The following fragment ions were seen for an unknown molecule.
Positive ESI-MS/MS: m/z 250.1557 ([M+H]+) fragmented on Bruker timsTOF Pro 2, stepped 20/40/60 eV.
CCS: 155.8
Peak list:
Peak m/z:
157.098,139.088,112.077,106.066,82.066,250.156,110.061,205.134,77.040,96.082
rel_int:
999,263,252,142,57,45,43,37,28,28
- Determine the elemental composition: C13H19N3O2
- Resolved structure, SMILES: NC(=O)C1(O)CCCN(CCc2ccncc2)C1
